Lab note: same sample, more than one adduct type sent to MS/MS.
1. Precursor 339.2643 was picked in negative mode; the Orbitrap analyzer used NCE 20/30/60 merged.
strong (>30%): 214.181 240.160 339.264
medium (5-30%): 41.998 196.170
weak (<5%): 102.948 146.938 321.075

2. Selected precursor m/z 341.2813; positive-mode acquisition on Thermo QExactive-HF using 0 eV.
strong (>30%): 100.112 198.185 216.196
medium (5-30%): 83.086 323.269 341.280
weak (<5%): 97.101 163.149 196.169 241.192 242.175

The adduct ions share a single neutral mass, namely 340.2716 from 339.2643 as [M-H]-; 340.2740 from 341.2813 as [M+H]+.
formula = C19H36N2O3
fragments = from the [M-H]- precursor, 240.160 C13H22NO3-, 214.181 C12H24NO2-, 196.170 C12H22NO-, 41.998 CNO-
class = Fatty acids and conjugates
smiles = OC(=O)CCCCCCCCCCCNC(=O)NC1CCCCC1
name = CUDA
